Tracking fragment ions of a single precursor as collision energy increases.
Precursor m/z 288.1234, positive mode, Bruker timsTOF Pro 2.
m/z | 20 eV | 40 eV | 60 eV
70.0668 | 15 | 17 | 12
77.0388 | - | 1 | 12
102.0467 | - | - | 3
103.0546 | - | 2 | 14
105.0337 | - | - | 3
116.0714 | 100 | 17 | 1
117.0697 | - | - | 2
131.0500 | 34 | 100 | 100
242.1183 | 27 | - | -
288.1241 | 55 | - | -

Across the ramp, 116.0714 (C5H10NO2+) is the base peak at the low end and 131.0500 (C9H7O+) at the high end.
Name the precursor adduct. [M+H]+
Formula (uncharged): C16H17NO4
Propose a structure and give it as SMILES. O=C(O)C1CCCN1C(=O)CCc1cc2ccccc2o1
